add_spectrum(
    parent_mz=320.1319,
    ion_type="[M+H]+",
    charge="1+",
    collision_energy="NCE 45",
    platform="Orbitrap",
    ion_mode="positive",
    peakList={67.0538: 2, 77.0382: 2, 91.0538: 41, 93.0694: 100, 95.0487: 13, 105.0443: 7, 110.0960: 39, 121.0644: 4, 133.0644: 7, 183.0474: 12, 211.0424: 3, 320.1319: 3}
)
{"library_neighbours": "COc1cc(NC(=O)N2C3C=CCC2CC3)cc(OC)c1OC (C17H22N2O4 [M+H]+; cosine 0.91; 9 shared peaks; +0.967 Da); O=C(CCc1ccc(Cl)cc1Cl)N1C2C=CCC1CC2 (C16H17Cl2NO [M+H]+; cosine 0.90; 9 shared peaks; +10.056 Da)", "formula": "C17H21NO3S", "fragments": "211.0424 C10H11O3S+, 183.0474 C9H11O2S+, 133.0644 C9H9O+, 121.0644 C8H9O+, 110.0960 C7H12N+, 95.0487 C6H7O+, 93.0694 C7H9+, 91.0538 C7H7+", "smiles": "CS(=O)(=O)c1ccc(CCC(=O)N2C3C=CCC2CC3)cc1"}
